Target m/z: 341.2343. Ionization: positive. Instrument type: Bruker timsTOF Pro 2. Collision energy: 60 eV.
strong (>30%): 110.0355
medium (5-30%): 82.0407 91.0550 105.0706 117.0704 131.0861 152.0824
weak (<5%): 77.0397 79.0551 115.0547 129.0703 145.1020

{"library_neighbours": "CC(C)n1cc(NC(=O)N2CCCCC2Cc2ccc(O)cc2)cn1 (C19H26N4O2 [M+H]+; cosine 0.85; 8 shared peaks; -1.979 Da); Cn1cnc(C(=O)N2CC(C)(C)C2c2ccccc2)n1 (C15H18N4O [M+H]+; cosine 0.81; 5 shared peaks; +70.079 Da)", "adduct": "[M+H]+", "candidate_formulas": "C20H28N4O (+2.1 ppm), C19H33ClN2O (-3.3 ppm), C13H25FN10 (+6.6 ppm); 20 CHNOPSFCl formulas within 10 ppm", "formula": "C20H28N4O", "fragments": "152.0824 C7H10N3O+, 131.0861 C10H11+, 117.0704 C9H9+, 115.0547 C9H7+, 110.0355 C4H4N3O+, 105.0706 C8H9+, 91.0550 C7H7+, 82.0407 C3H4N3+", "diagnostic_ions": "77.0397 = phenyl", "smiles": "CCCn1nccc1NC(=O)N1CCCC(C)(c2ccccc2)CC1", "name": "4-methyl-4-phenyl-N-(1-propyl-1H-pyrazol-5-yl)azepane-1-carboxamide"}
